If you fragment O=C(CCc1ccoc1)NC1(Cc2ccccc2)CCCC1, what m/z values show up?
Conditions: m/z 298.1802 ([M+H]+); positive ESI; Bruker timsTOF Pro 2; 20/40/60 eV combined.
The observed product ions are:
```text
159.117 [10]
140.071 [76]
123.044 [100]
95.049 [99]
91.054 [66]
81.034 [72]
67.054 [9]
```
Collision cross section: 166.2
